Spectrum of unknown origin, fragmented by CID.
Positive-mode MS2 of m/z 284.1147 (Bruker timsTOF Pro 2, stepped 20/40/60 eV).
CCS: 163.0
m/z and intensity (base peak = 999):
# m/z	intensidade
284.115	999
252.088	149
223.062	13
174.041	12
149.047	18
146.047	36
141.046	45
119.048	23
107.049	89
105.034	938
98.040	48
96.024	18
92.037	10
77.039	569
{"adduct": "[M+H]+", "formula": "C14H13N5O2", "smiles": "COCc1ncc(-c2noc(-c3ccccc3)n2)c(N)n1", "name": "2-(methoxymethyl)-5-(5-phenyl-1,2,4-oxadiazol-3-yl)pyrimidin-4-amine"}
